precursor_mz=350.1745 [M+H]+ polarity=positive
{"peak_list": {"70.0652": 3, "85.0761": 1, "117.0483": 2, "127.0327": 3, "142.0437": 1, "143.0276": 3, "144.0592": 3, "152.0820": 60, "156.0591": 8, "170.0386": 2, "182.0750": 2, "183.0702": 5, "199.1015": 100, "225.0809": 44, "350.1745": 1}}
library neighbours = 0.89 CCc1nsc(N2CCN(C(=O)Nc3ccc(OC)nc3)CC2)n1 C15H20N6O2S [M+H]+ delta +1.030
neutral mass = 349.1685
formula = C15H23N7OS
precursor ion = C15H24N7OS+
fragments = 225.0809 C9H13N4OS+; 199.1015 C8H15N4S+; 152.0820 C7H10N3O+
smiles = CCc1nsc(N2CCN(C(=O)Nc3cn(C)nc3CC)CC2)n1
instrument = Orbitrap ID-X
collision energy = NCE 30%
